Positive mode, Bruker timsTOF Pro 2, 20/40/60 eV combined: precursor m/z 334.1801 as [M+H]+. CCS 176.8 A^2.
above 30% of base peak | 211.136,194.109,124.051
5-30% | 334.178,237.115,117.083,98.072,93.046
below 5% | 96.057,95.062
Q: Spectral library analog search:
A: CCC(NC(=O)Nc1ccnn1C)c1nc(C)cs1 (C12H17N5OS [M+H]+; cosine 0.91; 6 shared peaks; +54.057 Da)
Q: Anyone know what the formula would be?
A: C15H20FN7O
Q: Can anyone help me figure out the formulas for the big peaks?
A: 237.115 C11H14FN4O+, 211.136 C10H16FN4+, 194.109 C10H13FN3+, 124.051 C5H6N3O+, 117.083 C5H10FN2+
Q: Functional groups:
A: tertiary amine; urea; pyrrolidine; pyrazole; pyrimidine
Q: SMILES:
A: Cn1ccc(NC(=O)NCC2CC(F)CN2Cc2cncnc2)n1
